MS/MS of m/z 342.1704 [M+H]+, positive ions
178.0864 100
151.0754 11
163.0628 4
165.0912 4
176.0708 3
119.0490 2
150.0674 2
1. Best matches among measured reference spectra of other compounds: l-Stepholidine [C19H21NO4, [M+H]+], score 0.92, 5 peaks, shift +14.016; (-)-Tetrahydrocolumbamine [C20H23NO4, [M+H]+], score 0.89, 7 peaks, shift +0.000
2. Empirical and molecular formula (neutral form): C20H23NO4
3. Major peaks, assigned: 178.0864 C10H12NO2+; 165.0912 C10H13O2+; 163.0628 C9H9NO2+; 151.0754 C9H11O2+
4. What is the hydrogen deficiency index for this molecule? 10
5. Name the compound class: Protoberberine alkaloids and derivatives
6. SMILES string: COc1cc2c(cc1O)CCN1Cc3c(ccc(OC)c3OC)CC21
7. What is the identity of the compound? (+)-Corypalmine
8. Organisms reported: Annona leptopetala, Guatteria friesiana, Corydalis turtschaninovii, Corydalis nobilis, among others
9. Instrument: Orbitrap ID-X
10. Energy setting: NCE 45
